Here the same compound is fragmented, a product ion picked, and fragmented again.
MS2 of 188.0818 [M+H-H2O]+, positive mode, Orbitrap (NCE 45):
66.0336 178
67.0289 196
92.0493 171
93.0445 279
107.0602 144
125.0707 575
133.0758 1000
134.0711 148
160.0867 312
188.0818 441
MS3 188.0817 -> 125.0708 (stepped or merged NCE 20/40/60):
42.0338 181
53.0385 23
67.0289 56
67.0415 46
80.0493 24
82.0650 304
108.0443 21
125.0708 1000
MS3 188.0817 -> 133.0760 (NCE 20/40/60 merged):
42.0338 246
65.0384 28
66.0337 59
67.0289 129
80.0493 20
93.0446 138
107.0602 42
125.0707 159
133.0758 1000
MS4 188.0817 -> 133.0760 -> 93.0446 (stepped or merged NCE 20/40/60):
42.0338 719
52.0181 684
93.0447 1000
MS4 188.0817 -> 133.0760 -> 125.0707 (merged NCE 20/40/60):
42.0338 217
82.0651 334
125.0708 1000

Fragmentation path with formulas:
C10H10N3O+ -(C2HNO)-> C8H9N2+ -(C3H4)-> C5H5N2+
Formula	C10H11N3O2
Smiles	Cc1cc(C)n2nc(C)c(C(=O)O)c2n1
